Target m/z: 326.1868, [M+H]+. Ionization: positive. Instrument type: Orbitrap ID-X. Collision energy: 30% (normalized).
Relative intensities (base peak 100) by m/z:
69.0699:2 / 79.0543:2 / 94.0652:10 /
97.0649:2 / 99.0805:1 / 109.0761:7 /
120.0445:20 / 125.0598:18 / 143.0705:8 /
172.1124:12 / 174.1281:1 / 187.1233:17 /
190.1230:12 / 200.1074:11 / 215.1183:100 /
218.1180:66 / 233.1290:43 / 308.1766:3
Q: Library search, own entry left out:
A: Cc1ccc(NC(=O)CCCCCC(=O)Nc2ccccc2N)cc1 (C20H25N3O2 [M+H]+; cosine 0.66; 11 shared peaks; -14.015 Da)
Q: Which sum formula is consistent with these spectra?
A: C19H23N3O2
Q: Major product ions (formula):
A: 233.1290 C13H17N2O2+; 218.1180 C13H16NO2+; 215.1183 C13H15N2O+; 190.1230 C12H16NO+; 187.1233 C12H15N2+; 172.1124 C12H14N+; 125.0598 C7H9O2+; 120.0445 C7H6NO+
Q: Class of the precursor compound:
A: Benzene and substituted derivatives / Anilides
Q: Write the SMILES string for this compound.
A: Nc1ccccc1NC(=O)CCCCCC(=O)Nc1ccccc1
